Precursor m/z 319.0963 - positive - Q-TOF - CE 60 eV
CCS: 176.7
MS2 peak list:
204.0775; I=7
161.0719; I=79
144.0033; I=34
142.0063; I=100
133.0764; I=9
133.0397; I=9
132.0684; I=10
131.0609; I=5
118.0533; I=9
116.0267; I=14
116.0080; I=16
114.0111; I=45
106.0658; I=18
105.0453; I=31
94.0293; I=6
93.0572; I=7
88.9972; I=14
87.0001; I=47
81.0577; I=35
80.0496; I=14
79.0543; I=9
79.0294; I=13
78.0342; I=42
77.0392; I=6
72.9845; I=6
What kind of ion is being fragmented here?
[M+H]+
Formula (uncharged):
C15H15ClN4O2
Any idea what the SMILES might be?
c1nc(NC(=O)c2cc(Cl)cn2C)ccc1N1CCCC1=O
Any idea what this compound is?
4-chloro-1-methyl-N-[5-(2-oxopyrrolidin-1-yl)pyridin-2-yl]-1H-pyrrole-2-carboxamide
